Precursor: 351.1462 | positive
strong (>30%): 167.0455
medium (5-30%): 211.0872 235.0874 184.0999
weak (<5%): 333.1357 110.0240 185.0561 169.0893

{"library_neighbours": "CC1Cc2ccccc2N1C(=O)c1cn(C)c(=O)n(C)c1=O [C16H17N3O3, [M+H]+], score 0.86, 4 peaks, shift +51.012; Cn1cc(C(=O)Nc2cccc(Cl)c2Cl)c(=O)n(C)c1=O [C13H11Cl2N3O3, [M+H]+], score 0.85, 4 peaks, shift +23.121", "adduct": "[M+H]+", "neutral_mass": "350.1379", "formula": "C19H18N4O3", "smiles": "Cn1cc(C(=O)Nc2ccc(Cc3ccncc3)cc2)c(=O)n(C)c1=O", "instrument": "Bruker timsTOF Pro 2", "collision_energy": "40 eV", "ccs": "199.4"}
